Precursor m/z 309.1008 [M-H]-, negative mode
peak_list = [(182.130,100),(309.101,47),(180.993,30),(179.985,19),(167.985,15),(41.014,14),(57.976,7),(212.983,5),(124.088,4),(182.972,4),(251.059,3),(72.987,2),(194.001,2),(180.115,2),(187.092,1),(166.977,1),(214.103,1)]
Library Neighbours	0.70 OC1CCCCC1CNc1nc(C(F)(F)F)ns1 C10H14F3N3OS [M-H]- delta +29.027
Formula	C11H17F3N4OS
Smiles	CC1(C)CN(CCNc2nc(C(F)(F)F)ns2)CCO1
Instrument	Orbitrap ID-X
Collision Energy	45% (normalized)
